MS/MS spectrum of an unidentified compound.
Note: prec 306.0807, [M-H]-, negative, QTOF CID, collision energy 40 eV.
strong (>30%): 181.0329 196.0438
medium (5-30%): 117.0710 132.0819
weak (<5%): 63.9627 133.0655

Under [M-H]-, neutral M equals 306.0807 + 1.0073 = 307.0880 Da.
How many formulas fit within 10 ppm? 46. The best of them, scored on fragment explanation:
C15H17NO4S +0.5 ppm, 100%
C12H18FNO5S -3.2 ppm, 100%
C10H18ClN5O2S +3.3 ppm, 100%
C9H18N5O3PS +3.8 ppm, 100%
C8H14FN7O3S +5.5 ppm, 100%
Rather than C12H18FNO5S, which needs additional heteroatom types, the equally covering C15H17NO4S is selected (+0.5 ppm, RDBE 8).
The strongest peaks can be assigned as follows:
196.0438 C9H10NO2S-, loss of C6H6O2
181.0329 C9H9O2S-, loss of C6H7NO2
117.0710 C9H9-, loss of C6H7NO4S
63.9627 O2S-, loss of C15H16NO2
Identified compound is (2S)-2-(2,3-dihydro-1H-indene-5-sulfonamido)hex-5-ynoic acid; C15H17NO4S; C#CCCC(NS(=O)(=O)c1ccc2c(c1)CCC2)C(=O)O
